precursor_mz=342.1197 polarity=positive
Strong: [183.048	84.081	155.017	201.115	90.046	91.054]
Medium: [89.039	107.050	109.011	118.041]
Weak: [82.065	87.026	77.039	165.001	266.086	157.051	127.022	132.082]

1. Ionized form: [M+H]+
2. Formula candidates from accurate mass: C16H23NO3S2 (+1.4 ppm), C9H17F6N5S (+4.5 ppm), C14H12FN9O (-7.2 ppm), C14H22F3NOS2 (+8.6 ppm), C11H21F2N5OS2 (-9.2 ppm); 62 CHNOPSFCl formulas within 10 ppm
3. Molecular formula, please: C16H23NO3S2
4. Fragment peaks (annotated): 201.115 C13H15NO+; 183.048 C9H11O2S+; 155.017 C7H7O2S+; 107.050 C7H7O+; 91.054 C7H7+; 90.046 C7H6+; 89.039 C7H5+; 84.081 C5H10N+
5. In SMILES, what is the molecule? CCS(=O)(=O)c1cccc(CC(=O)N2CCCC2CSC)c1
6. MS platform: Bruker timsTOF Pro 2
7. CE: 60 eV
8. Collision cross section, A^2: 175.2
